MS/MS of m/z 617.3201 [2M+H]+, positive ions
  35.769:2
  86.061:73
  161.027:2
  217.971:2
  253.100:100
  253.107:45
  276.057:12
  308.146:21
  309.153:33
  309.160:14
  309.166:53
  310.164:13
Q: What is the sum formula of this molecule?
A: C16H24N2O2S
Q: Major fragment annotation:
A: 253.100 C12H17N2O2S+; 86.061 C4H8NO+
Q: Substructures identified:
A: amide; secondary amine; thioether; benzene ring; morpholine
Q: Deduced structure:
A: CC(C)(C)SCc1cccc(NC(=O)C2COCCN2)c1
Q: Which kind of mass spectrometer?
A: Bruker timsTOF Pro 2
Q: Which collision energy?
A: 20/40/60 eV combined
Q: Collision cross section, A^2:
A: 237.6
